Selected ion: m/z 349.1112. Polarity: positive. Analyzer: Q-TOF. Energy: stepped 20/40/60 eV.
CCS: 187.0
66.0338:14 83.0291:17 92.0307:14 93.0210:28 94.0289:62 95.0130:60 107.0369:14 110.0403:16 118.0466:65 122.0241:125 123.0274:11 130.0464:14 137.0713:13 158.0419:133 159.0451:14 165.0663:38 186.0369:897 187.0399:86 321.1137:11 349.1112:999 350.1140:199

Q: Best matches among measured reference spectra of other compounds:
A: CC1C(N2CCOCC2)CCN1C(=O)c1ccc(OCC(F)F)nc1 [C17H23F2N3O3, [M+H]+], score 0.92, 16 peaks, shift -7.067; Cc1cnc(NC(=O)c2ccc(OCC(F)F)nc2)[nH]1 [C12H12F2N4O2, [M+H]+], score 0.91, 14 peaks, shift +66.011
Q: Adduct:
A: [M+H]+
Q: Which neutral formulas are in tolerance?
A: C16H14F2N4O3 (+1.5 ppm), C19H21FOS2 (+6.1 ppm), C11H12F4N8O (-8.9 ppm); 100 CHNOPSFCl formulas within 10 ppm
Q: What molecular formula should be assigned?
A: C16H14F2N4O3
Q: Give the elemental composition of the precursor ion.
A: C16H15F2N4O3+
Q: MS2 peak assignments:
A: 186.0369 C8H6F2NO2+; 158.0419 C7H6F2NO+; 122.0241 C6H4NO2+
Q: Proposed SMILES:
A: Cn1nc(-c2ccco2)cc1NC(=O)c1ccc(OCC(F)F)nc1
